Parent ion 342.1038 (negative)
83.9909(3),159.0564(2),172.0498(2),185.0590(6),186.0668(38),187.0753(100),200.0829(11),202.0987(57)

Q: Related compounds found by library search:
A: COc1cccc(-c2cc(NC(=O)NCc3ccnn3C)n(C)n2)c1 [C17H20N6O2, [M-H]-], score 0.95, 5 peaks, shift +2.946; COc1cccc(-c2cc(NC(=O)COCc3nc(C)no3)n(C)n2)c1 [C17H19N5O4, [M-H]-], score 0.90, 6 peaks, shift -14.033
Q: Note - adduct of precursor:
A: [M-H]-
Q: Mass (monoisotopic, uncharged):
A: 343.1103
Q: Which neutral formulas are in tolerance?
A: C8H19ClFN9OS (+1.4 ppm), C16H17N5O2S (+2.3 ppm), C15H22ClN3O2S (-3.1 ppm), C12H20ClF6NO (-7.8 ppm), C14H27Cl2NO2S (-8.4 ppm); 72 CHNOPSFCl formulas within 10 ppm
Q: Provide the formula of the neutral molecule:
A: C16H17N5O2S
Q: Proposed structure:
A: COc1cccc(-c2cc(NC(=O)NCc3nccs3)n(C)n2)c1
Q: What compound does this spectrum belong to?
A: 3-[3-(3-methoxyphenyl)-1-methyl-1H-pyrazol-5-yl]-1-[(1,3-thiazol-2-yl)methyl]urea
Q: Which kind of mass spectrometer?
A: Bruker timsTOF Pro 2
Q: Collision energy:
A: 40 eV
Q: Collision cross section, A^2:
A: 189.9
